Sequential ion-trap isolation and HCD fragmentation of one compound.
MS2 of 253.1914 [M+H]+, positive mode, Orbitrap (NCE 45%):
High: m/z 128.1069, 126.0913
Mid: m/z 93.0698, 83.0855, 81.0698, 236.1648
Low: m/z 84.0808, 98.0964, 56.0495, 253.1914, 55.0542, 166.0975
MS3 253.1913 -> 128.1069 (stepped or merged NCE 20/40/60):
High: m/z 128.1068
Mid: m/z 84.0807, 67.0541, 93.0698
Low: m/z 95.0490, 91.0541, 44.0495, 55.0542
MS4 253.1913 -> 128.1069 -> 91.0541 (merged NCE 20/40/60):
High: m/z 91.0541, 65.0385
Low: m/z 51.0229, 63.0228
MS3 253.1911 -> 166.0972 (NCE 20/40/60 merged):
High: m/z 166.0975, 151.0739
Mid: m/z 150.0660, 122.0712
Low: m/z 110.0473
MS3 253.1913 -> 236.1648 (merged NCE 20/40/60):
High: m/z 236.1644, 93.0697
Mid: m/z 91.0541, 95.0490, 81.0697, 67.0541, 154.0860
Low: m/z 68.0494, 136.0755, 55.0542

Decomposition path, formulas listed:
C14H25N2O2+ -(C7H11NO)-> C7H14NO+ -(H7NO)-> C7H7+
C14H25N2O2+ -(H3N)-> C14H22NO2+
Q: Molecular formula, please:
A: C14H24N2O2
Q: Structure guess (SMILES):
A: NC1CCCC(C(=O)N2C3CCC2CC(O)C3)C1
